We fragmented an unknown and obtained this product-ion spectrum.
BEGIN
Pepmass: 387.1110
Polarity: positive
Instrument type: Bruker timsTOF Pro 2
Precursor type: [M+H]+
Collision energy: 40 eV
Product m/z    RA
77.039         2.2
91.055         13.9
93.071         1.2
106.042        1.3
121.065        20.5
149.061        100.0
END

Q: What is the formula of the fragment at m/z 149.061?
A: C9H9O2+
Q: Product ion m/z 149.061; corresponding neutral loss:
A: C7H9F3N4S
Q: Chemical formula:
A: C16H17F3N4O2S
Q: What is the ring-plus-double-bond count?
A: 9
Q: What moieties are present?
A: amide; methoxy; aniline nitrogen; benzene ring; piperazine; trifluoromethyl
Q: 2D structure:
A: COc1cc(C(=O)N2CCN(c3nnc(C(F)(F)F)s3)CC2)ccc1C
